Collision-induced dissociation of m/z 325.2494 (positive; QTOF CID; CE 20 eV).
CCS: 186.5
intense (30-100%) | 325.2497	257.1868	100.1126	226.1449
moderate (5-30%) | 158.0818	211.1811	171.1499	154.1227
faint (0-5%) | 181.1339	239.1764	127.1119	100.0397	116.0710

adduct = [M+H]+
neutral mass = 324.2413
fragments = 257.1868 C13H25N2O3+; 226.1449 C12H20NO3+; 211.1811 C12H23N2O+; 181.1339 C10H17N2O+; 171.1499 C9H19N2O+; 158.0818 C7H12NO3+; 154.1227 C9H16NO+; 100.1126 C6H14N+
formula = C18H32N2O3
rdbe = 4
groups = amide
smiles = CCC(OC1CCCC1)C(=O)NCCC(=O)N1CCCCCC1
